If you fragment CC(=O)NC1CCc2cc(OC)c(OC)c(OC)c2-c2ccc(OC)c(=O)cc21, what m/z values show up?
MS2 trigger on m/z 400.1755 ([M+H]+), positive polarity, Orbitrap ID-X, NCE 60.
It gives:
# tall (above 30% of base peak)
224.084 [C15H12O2+], 235.076 [C16H11O2+], 239.107 [C16H15O2+], 251.071 [C16H11O3+], 265.086 [C17H13O3+], 267.102 [C17H15O3+], 283.098 [C17H15O4+], 295.097 [C18H15O4+], 311.092 [C18H15O5+]
# medium (5-30%)
137.060 [C8H9O2+], 223.076 [C15H11O2+], 227.071, 237.091 [C16H13O2+], 252.079, 255.102 [C16H15O3+], 300.125 [C17H18NO4+]
